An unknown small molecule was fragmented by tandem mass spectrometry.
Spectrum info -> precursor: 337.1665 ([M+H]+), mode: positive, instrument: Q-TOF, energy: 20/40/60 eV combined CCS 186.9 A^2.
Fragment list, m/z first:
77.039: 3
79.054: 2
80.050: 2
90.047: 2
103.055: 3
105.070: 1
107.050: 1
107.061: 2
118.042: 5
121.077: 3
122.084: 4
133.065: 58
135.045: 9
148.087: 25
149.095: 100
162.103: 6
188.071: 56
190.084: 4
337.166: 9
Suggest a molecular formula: C19H20N4O2
Structure, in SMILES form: COc1ccc(-c2cnc(CN3CCc4cnc(C)nc4C3)o2)cc1
